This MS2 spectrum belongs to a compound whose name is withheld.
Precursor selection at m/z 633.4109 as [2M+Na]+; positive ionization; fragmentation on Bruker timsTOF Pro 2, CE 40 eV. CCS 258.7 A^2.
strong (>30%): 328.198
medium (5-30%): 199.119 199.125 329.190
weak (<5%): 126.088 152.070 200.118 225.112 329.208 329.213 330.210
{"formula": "C17H27N3O2", "smiles": "O=C(NC(CO)C(C)C)NC(c1ccccn1)C1CCCC1", "name": "1-[cyclopentyl(pyridin-2-yl)methyl]-3-[(2S)-1-hydroxy-3-methylbutan-2-yl]urea"}
